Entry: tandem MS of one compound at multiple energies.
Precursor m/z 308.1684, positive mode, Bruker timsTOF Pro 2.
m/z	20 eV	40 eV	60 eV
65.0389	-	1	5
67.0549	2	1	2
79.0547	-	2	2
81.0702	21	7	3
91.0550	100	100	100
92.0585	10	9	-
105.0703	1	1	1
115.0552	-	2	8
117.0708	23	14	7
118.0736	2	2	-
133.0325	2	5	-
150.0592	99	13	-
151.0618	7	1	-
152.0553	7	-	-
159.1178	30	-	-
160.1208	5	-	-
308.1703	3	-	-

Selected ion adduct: [M+H]+. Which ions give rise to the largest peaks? 159.1178 C12H15+, 150.0592 C5H12NO2S+, 117.0708 C9H9+, 91.0550 C7H7+, 81.0702 C6H9+. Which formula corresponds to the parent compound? C17H25NO2S. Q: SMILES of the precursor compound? O=S1(=O)CCCC1CNC(CC1CCC1)c1ccccc1.
